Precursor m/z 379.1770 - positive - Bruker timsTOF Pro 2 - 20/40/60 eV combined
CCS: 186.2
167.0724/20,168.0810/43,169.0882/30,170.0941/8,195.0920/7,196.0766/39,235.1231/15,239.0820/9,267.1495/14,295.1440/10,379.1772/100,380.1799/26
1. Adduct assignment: [M+H]+
2. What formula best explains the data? C21H22N4O3
3. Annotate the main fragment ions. 295.1440 C18H19N2O2+, 267.1495 C17H19N2O+, 235.1231 C16H15N2+, 196.0766 C13H10NO+, 168.0810 C12H10N+
4. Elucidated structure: c1cccc2c(C(=O)N3CC(OC)CC3c3nnc(C)o3)cc(C3CC3)nc12
